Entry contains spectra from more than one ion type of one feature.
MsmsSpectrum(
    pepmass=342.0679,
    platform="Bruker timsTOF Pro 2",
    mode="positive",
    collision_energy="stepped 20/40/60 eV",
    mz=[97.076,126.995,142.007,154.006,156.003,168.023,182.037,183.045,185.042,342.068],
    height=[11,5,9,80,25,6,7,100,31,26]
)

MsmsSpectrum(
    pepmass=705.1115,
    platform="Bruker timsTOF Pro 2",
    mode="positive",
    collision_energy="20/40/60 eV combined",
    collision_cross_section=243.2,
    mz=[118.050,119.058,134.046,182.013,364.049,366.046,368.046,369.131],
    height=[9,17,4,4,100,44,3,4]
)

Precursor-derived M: 341.0606 from 342.0679 as [M+H]+; 341.0611 from 705.1115 as [2M+Na]+.
Assigned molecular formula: C14H16ClN3O3S
Identify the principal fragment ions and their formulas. from the [2M+Na]+ precursor, 364.049 C14H16ClN3NaO3S+; 119.058 C5H8N2Na+
Suggested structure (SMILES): Cc1nc(S(=O)(=O)N2CC(C)Oc3c(Cl)cccc32)cn1C
